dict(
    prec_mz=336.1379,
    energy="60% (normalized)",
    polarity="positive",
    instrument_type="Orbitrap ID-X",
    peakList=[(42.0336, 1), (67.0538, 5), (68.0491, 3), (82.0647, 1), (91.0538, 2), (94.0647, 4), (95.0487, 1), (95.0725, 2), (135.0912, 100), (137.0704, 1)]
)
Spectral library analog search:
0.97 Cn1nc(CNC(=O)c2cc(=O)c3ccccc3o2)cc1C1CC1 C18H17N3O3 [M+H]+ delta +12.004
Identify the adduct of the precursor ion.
[M+H]+
Give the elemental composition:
C16H21N3O3S
Hydrogen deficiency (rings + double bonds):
8
Predicted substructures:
sulfonamide; benzene ring; pyrazole
Propose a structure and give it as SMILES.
CCOc1ccccc1S(=O)(=O)NCc1cc(C2CC2)n(C)n1
